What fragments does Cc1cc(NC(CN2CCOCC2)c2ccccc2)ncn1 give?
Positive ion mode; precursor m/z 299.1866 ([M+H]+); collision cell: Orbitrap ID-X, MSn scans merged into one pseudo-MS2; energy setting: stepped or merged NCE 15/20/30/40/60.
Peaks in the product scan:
79.0542=0.06; 91.0542=0.22
103.0542=0.06; 105.0698=0.18
130.0651=0.05; 190.1227=1.00
212.1184=0.22; 299.1868=0.24
